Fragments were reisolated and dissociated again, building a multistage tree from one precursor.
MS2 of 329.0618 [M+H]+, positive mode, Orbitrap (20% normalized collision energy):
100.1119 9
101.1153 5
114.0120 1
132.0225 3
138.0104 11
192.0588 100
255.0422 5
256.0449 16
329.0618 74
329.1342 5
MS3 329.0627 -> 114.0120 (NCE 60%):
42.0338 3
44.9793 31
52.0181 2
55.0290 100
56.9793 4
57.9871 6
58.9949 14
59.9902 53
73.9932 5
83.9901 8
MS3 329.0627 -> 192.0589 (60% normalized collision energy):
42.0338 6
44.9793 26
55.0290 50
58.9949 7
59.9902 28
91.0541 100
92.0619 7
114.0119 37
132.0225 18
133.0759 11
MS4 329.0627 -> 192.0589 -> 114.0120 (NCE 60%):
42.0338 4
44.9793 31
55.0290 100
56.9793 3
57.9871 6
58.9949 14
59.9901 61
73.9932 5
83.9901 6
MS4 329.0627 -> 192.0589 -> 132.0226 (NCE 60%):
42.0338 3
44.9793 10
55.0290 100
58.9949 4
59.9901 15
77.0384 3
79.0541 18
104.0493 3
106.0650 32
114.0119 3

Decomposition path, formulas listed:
C16H14ClN4S+ -(C13H10ClN)-> C3H4N3S+
C16H14ClN4S+ -(C7H4ClN)-> C9H10N3S+ -(C6H6)-> C3H4N3S+
Anyone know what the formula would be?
C16H13ClN4S
Structural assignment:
Clc1ccccc1C1Nn2c(Cc3ccccc3)nnc2S1
What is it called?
3-benzyl-6-(2-chlorophenyl)-5,6-dihydro[1,2,4]triazolo[3,4-b][1,3,4]thiadiazole
